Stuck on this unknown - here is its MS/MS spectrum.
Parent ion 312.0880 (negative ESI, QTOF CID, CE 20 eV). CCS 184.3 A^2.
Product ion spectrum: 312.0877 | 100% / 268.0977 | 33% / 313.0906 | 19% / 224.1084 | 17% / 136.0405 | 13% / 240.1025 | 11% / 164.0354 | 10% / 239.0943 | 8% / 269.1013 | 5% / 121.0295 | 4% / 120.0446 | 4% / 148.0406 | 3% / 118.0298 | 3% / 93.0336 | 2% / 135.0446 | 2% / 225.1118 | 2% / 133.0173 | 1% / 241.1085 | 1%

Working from [M-H]-: M = 312.0880 + 1.0073 = 313.0953 Da.
51 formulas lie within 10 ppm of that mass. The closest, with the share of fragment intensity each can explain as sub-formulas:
C8H17FN5O5P +0.5 ppm, 70%
C17H15NO5 +0.8 ppm, 76%
C15H17F2NO2S +1.5 ppm, 76%
C12H16ClN5O3 +3.5 ppm, 67%
C11H16N5O4P +4.1 ppm, 69%
Coverage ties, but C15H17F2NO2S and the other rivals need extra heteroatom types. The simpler C17H15NO5 is right (+0.8 ppm; RDBE 11).
Can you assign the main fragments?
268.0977 C16H14NO3-, loss of carbon dioxide (CO2)
240.1025 C15H14NO2-, loss of C2O3
239.0943 C15H13NO2-, loss of C2HO3
224.1084 C15H14NO-, loss of C2O4
164.0354 C8H6NO3-, loss of C9H8O2
136.0405 C7H6NO2-, loss of C10H8O3
121.0295 C7H5O2-, loss of C10H9NO3
120.0446 C7H6NO-, loss of C10H8O4
Matched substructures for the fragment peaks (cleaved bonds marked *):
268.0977 *c1ccc(CCNC(=O)c2cccc3c2OCO3)cc1
164.0354 *NC(=O)c1cccc2c1OCO2
What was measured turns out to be O=C(O)c1ccc(CCNC(=O)c2cccc3c2OCO3)cc1, i.e. C17H15NO5.
